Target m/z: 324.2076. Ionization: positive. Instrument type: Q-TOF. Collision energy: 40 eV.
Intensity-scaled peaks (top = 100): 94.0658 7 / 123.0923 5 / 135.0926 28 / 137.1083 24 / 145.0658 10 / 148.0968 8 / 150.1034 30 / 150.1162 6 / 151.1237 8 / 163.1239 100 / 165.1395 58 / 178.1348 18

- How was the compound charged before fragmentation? [M+H]+
- What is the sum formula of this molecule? C20H25N3O
- Which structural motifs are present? secondary amine, aniline nitrogen, benzene ring, pyridine
- Identify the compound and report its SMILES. CCN(CC)c1ccc(CNCC2=Cc3ccccc3OC2)cn1
